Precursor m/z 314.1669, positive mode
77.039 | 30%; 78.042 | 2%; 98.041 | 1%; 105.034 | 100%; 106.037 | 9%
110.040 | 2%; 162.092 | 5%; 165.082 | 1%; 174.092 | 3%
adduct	[M+H]+
candidate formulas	C9H23N5O7 (-0.4 ppm), C10H22ClF2N7 (+0.9 ppm), C18H20FN3O (+1.9 ppm), C16H25FNO2P (-3.4 ppm), C13H20F5N3 (+6.0 ppm); 27 CHNOPSFCl formulas within 10 ppm
formula	C18H20FN3O
fragments	162.092 C10H12NO+; 105.034 C7H5O+; 77.039 C6H5+
smiles	O=C(c1ccccc1)N1CCCN(Cc2ccncc2F)CC1
instrument	Bruker timsTOF Pro 2
collision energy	40 eV
ccs	170.3
